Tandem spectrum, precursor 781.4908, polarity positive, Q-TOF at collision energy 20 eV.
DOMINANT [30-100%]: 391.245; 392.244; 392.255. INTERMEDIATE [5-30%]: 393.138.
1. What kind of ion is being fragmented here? [2M+H]+
2. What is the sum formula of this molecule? C24H30N4O
3. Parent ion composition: C48H61N8O2+
